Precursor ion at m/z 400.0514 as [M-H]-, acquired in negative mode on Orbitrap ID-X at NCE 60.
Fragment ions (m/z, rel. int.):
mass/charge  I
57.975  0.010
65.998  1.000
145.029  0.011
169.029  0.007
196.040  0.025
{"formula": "C20H11N5O3S", "groups": "thioether; benzene ring; pyridine", "smiles": "N=C1C(=Cc2coc3ccccc3c2=O)C(=O)N=C2SC(c3ccncc3)=NN12"}
